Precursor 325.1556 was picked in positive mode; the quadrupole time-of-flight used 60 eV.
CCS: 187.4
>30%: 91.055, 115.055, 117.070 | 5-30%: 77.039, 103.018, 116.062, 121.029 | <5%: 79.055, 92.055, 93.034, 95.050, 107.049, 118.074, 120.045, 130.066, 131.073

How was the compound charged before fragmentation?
[M+H]+
What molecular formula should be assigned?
C19H20N2O3
Best-matching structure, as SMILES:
CN(C(=O)COc1ccc(C(N)=O)cc1)C1Cc2ccccc2C1
